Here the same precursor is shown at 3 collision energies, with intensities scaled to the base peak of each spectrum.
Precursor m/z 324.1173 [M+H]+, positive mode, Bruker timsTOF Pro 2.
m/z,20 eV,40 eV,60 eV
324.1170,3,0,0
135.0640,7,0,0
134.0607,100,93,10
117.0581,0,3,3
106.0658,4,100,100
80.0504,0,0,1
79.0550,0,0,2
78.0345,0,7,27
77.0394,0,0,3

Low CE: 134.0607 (C8H8NO+) most intense. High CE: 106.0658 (C7H8N+) most intense.
fragments: 134.0607 C8H8NO+, 106.0658 C7H8N+, 78.0345 C5H4N+
formula: C18H17N3OS
smiles: c1cccc(CCC(=O)Nc2cccc(-c3nc(C)cs3)c2)n1
name: N-[3-(4-methyl-1,3-thiazol-2-yl)phenyl]-3-(pyridin-2-yl)propanamide
